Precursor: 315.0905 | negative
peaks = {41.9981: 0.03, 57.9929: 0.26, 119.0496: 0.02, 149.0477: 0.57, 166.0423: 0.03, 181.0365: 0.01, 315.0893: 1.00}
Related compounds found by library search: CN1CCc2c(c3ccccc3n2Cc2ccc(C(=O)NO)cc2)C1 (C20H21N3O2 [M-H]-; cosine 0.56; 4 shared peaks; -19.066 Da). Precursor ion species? [M-H]-. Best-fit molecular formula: C17H17ClN2O2. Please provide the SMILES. O=C(NO)c1ccc(CN2CCCc3cc(Cl)ccc32)cc1. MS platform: Orbitrap ID-X. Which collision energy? NCE 20/30/45/60 merged.
